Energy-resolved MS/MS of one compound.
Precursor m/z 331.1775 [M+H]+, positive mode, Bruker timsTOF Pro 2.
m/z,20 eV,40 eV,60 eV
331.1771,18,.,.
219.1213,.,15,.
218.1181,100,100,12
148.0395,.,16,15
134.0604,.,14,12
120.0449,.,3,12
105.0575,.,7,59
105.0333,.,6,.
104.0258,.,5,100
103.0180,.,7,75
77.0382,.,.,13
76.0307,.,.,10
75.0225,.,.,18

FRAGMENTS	218.1181 C13H16NO2+; 148.0395 C8H6NO2+; 134.0604 C8H8NO+; 120.0449 C7H6NO+; 105.0575 C7H7N+; 103.0180 C7H3O+; 77.0382 C6H5+; 76.0307 C6H4+
FORMULA	C17H22N4O3
SMILES	CC(C)(C)CNC(=O)c1ccc(C(=O)NCCc2ncon2)cc1
NAME	N1-(2,2-dimethylpropyl)-N4-[2-(1,2,4-oxadiazol-3-yl)ethyl]benzene-1,4-dicarboxamide
